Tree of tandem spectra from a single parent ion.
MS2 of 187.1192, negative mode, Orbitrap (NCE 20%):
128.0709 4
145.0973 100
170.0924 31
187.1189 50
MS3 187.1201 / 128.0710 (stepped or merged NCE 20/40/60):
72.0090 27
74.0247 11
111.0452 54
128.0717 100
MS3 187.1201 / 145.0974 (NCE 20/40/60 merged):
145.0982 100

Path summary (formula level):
C7H15N4O2-, minus CH5N3 gives C6H10NO2-
C7H15N4O2-, minus CH2N2 gives C6H13N2O2-
Adduct	[M-H]-
Formula	C7H16N4O2
Np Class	Amino acids and Peptides > Small peptides
Smiles	NC(N)=NCCCCC(N)C(=O)O
Name	L-Homoarginine
